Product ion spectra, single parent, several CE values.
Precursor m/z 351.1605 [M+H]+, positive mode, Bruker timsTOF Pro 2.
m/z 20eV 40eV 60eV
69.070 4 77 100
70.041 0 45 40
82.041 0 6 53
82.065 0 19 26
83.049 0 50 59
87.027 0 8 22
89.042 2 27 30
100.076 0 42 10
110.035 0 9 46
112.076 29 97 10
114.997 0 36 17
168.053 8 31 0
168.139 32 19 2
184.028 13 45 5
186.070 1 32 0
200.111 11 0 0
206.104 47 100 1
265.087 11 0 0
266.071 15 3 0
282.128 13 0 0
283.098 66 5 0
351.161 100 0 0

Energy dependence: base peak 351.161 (C15H23N6O2S+) at low CE -> 69.070 (C5H9+) at high CE.
Q: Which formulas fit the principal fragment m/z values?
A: 283.098 C10H15N6O2S+, 282.128 C13H20N3O2S+, 266.071 C10H12N5O2S+, 265.087 C10H13N6OS+, 200.111 C10H18NOS+, 186.070 C7H12N3OS+, 184.028 C5H6N5OS+, 168.139 C10H18NO+
Q: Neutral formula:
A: C15H22N6O2S
Q: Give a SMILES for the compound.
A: CC(C)C(Sc1nnc(Cn2cncn2)o1)C(=O)NC1CCCC1
